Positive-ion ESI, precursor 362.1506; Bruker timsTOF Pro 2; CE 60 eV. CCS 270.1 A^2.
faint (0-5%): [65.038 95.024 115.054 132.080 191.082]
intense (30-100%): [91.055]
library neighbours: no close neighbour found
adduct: [M+H]+
neutral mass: 361.1426
formula: C21H19N3O3
fragments: 132.080 C9H10N+, 95.024 C4H3N2O+, 91.055 C7H7+
diagnostic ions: 91.055 = benzyl/tropylium
groups: carboxylic acid; amide; benzene ring; pyrazole
smiles: O=C(NC1(C(=O)O)Cc2ccccc2C1)c1cnn(Cc2ccccc2)c1
name: 2-(1-benzyl-1H-pyrazole-4-amido)-2,3-dihydro-1H-indene-2-carboxylic acid
